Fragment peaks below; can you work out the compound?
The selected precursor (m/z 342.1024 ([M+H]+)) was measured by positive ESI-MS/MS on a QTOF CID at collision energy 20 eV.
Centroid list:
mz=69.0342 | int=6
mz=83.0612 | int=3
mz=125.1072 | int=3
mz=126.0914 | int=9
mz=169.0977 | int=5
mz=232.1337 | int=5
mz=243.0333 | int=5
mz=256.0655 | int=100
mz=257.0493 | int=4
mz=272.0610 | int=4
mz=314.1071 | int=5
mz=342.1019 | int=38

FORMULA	C15H17ClFN3O3
SMILES	c1c(NC(=O)C(=O)N2CCN(C)C(=O)C2(C)C)ccc(Cl)c1F
NAME	N-(4-chloro-3-fluorophenyl)-2-oxo-2-(2,2,4-trimethyl-3-oxopiperazin-1-yl)acetamide
